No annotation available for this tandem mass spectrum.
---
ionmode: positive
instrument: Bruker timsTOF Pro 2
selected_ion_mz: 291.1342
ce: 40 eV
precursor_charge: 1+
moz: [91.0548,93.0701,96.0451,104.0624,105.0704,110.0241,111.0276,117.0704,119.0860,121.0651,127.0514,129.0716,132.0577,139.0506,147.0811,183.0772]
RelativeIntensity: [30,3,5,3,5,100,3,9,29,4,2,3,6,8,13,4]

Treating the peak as [M+H]+ leaves a neutral of 291.1342 - 1.0073 = 290.1269 Da.
Formula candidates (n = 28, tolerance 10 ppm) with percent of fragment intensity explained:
C15H18N2O4 +0.9 ppm, 96%
C9H19N6O3P +4.5 ppm, 97%
C8H15FN8O3 +6.2 ppm, 99%
Tied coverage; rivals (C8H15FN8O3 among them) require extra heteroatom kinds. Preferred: C15H18N2O4, +0.9 ppm, RDBE 8.
Explained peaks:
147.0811 C10H11O+, loss of C5H8N2O3
139.0506 C6H7N2O2+, loss of C9H12O2
132.0577 C9H8O+, loss of C6H11N2O3
121.0651 C8H9O+, loss of C7H10N2O3
119.0860 C9H11+, loss of C6H8N2O4
117.0704 C9H9+, loss of C6H10N2O4
110.0241 C5H4NO2+, loss of C10H15NO2
105.0704 C8H9+, loss of C7H10N2O4
91.0548 C7H7+, loss of C8H12N2O4
Here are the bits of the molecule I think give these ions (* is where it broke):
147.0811 *CC(*)COc1cccc(C)c1
139.0506 *CNC(=O)c1cc(C)on1
132.0577 *C(*)COc1cccc(C)c1
121.0651 *COc1cccc(C)c1
What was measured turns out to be Cc1cccc(OCC(O)CNC(=O)c2cc(C)on2)c1, i.e. C15H18N2O4.
